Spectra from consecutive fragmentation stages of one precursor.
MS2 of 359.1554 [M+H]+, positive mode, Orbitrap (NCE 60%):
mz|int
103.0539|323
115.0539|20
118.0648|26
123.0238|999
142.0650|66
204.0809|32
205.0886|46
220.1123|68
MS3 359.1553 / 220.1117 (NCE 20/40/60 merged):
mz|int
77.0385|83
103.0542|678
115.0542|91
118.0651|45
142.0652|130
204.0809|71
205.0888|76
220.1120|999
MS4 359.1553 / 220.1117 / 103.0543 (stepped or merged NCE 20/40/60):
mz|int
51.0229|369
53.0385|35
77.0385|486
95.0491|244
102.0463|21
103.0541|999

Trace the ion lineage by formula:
C23H20FN2O+, minus C7H6FNO gives C16H14N+, minus C8H7N gives C8H7+
FORMULA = C23H19FN2O
SMILES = O=C(NCC(c1ccccc1)c1c[nH]c2ccccc12)c1ccccc1F
